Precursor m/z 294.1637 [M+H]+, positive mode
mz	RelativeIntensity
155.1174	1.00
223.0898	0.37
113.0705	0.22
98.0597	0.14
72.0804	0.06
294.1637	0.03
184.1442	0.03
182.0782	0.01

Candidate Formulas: C15H23N3OS (+0.8 ppm), C14H25ClFNO2 (+2.2 ppm), C10H18F3N7 (-3.9 ppm), C12H21F2N3O3 (+4.5 ppm); 8 CHNOPSFCl formulas within 5 ppm
Formula: C15H23N3OS
Fragments: 223.0898 C11H15N2OS+; 155.1174 C8H15N2O+; 113.0705 C5H9N2O+
Neutral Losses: C4H9N (pyrrolidine) to 223.0898
Smiles: CC(CNC(=O)N1CCCC1)N1CCc2sccc2C1
Instrument: Orbitrap ID-X
Collision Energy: 30% (normalized)
